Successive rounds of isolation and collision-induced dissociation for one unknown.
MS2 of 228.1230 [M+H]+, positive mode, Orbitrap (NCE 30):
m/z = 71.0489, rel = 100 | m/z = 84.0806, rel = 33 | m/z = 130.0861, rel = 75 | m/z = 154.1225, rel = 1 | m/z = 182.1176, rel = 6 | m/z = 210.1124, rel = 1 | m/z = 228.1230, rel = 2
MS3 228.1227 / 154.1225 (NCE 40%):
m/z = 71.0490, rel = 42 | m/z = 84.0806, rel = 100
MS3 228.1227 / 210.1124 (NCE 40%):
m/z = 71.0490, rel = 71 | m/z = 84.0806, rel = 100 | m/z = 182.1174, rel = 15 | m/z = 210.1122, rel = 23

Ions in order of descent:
C11H18NO4+, minus C2H2O3 gives C9H16NO+
C11H18NO4+, minus H2O gives C11H16NO3+
Q: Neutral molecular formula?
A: C11H17NO4
Q: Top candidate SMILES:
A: O=C(O)C1CCCCN1C(=O)C1CCCO1
